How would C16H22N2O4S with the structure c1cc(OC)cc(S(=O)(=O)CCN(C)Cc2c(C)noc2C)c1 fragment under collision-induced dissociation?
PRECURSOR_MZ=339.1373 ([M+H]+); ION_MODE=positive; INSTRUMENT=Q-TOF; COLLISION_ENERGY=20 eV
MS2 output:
strong at m/z 110.0608 [C6H8NO+] / 230.0849 [C10H16NO3S+].
medium at m/z 68.0496 [C4H6N+] / 228.0695 [C10H14NO3S+] / 232.0824 / 339.1372 [C16H23N2O4S+].
weak at m/z 242.0847 [C11H16NO3S+].
CCS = 178.2
